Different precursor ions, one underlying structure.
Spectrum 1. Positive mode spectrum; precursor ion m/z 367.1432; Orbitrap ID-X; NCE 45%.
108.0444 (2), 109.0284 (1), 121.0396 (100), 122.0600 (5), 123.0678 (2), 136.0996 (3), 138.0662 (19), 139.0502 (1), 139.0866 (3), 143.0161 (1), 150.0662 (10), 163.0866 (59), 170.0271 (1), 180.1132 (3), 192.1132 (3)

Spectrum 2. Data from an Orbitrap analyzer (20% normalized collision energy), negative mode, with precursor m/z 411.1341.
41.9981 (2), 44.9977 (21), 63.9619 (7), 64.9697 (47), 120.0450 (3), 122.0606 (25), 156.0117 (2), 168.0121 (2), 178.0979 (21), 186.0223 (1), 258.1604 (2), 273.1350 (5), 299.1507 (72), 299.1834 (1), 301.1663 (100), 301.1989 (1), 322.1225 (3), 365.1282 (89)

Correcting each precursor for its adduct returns 366.1359 from 367.1432 as [M+H]+; 366.1359 from 411.1341 as [M+HCOO]-.
Question: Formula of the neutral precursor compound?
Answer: C16H22N4O4S
Question: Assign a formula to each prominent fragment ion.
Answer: from the [M+H]+ precursor, 163.0866 C9H11N2O+; 150.0662 C7H8N3O+; 136.0996 C8H12N2+; 122.0600 C7H8NO+; 121.0396 C6H5N2O+
Question: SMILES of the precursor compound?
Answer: CC(C)Nc1ccc(C(=O)N2CC3(C2)C(C(N)=O)CCS3(=O)=O)cn1
